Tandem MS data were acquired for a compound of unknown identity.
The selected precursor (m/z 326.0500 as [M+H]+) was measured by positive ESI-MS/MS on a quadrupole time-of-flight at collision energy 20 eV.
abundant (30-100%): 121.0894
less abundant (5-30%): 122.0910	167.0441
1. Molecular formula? C14H15NO4S2
2. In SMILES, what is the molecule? Cc1cc(S(=O)(=O)Nc2ccccc2CC)sc1C(=O)O
